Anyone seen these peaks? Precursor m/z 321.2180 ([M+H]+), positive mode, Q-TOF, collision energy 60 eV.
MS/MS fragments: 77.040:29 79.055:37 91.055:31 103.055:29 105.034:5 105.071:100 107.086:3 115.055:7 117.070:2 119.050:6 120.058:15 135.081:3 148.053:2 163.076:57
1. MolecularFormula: C18H28N2O3
2. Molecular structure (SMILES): COc1c(C)cc(C(=O)N2CCCN(C(C)CO)CC2)cc1C
